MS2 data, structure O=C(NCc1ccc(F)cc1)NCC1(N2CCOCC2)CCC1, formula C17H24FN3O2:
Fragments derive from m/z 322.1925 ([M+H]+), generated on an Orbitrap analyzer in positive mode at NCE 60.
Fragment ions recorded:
84.0804 100 C5H10N+
105.0695 87 C8H9+
67.0538 85 C5H7+
98.0960 43 C6H12N+
88.0752 29 C4H10NO+
109.0444 27 C7H6F+
126.0909 16 C7H12NO+
154.1222 13 C9H16NO+
42.0337 9 C2H4N+
56.0492 6 C3H6N+
79.0538 5 C6H7+
103.0538 4
